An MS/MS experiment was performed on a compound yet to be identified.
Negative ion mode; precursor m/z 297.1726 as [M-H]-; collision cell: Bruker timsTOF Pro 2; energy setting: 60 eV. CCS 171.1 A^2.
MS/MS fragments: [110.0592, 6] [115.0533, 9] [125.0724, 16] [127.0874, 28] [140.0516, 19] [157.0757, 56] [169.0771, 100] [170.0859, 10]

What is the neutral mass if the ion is [M-H]-? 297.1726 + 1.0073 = 298.1799 Da.
Formula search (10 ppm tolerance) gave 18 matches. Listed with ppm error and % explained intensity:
C17H22N4O +1.7 ppm, 96%
C9H26N6O3S +3.9 ppm, 88%
C11H24F2N4O3 -5.9 ppm, 35%
C10H19FN10 +6.9 ppm, 82%
Formula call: C17H22N4O | +1.7 ppm | RDBE 9
Key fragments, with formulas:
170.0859 C11H10N2-, loss of C6H11N2O
169.0771 C11H9N2-, loss of C6H12N2O
157.0757 C10H9N2-, loss of C7H12N2O
140.0516 C10H6N-, loss of C7H15N3O
127.0874 C6H11N2O-, loss of C11H10N2
125.0724 C6H9N2O-, loss of C11H12N2
110.0592 C6H8NO-, loss of C11H13N3
Fragment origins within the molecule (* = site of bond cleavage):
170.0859 *Cc1cn[nH]c1-c1cccc(C)c1
169.0771 *Cc1cn[nH]c1-c1cccc(C)c1
157.0757 *c1cn[nH]c1-c1cccc(C)c1
127.0874 *N1CCC(CC(N)=O)C1
This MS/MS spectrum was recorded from Cc1cccc(-c2[nH]ncc2CN2CCC(CC(N)=O)C2)c1, which has the formula C17H22N4O.
